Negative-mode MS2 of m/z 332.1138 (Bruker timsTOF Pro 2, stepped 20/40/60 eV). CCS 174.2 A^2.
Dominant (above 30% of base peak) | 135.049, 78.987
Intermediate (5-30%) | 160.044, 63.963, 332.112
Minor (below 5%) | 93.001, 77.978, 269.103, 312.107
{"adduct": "[M-H]-", "formula": "C15H21F2NO3S", "smiles": "CCC(NC(=O)CS(=O)(=O)CC(C)C)c1ccc(F)cc1F"}
